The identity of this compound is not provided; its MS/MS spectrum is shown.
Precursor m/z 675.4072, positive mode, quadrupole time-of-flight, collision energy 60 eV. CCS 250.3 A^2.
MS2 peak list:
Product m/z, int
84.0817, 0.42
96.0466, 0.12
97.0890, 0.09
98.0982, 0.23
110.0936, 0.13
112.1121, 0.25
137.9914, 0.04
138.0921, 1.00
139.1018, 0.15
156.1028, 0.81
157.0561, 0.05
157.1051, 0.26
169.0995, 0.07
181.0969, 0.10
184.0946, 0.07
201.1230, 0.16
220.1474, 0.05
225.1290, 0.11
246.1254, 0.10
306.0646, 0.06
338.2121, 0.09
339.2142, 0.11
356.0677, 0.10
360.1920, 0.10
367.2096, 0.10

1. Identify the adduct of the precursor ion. [2M+H]+
2. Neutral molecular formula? C17H27N3O4
3. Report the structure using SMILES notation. COC(=O)C1(C)CN(C(=O)NC2CC(=O)N(C3CC3C)C2)CC1C
